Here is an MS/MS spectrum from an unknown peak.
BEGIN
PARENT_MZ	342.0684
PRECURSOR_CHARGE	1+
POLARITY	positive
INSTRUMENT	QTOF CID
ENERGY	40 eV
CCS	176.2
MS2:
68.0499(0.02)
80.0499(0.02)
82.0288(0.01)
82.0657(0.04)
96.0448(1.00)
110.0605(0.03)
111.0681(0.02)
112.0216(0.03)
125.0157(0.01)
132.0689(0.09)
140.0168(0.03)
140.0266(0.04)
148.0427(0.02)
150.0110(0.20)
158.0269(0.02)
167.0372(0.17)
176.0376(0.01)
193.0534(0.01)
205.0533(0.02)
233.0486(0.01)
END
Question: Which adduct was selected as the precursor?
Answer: [M+H]+
Question: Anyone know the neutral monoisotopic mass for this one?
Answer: 341.0601
Question: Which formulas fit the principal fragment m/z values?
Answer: 167.0372 C8H8ClN2+, 132.0689 C8H8N2+, 82.0657 C5H8N+
Question: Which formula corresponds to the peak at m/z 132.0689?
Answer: C8H8N2+
Question: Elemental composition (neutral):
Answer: C14H16ClN3O3S
Question: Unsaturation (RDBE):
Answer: 8
Question: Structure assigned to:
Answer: 2-{[3-(5-chloro-2-methylphenyl)-1,2,4-oxadiazol-5-yl]methyl}-1lambda6-thiomorpholine-1,1-dione
Question: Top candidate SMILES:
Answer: Cc1ccc(Cl)cc1-c1noc(CC2CNCCS2(=O)=O)n1
